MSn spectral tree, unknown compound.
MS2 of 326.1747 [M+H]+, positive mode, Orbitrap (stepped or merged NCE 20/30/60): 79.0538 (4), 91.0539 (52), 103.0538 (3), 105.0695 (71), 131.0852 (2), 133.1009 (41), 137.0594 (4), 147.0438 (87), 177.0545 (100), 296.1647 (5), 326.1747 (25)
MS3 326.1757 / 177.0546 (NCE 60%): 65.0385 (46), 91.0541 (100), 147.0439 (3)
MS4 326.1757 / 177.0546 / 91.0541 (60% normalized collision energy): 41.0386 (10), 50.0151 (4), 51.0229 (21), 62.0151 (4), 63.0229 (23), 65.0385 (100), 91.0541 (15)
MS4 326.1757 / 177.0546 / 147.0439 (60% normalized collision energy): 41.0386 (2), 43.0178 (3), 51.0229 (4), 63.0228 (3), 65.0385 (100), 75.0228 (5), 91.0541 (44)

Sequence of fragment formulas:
C20H24NO3+, minus C10H15N gives C10H9O3+, minus C3H2O3 gives C7H7+
C20H24NO3+, minus C10H15N gives C10H9O3+, minus CH2O gives C9H7O2+
Determine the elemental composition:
C20H23NO3
Report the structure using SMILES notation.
CCc1ccc(CCNC(=O)c2ccc(C3(O)COC3)cc2)cc1
